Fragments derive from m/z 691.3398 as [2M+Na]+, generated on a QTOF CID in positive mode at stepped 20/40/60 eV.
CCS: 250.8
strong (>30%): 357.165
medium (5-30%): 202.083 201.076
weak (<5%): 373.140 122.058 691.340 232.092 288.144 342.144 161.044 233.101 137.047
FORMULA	C15H22N6O3
PRECURSOR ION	C30H44N12NaO6+
FRAGMENTS	357.165 C15H22N6NaO3+; 122.058 C5H9NNaO+
SMILES	COC1CC(c2ncn[nH]2)N(C(=O)COc2c(C)nn(C)c2C)C1
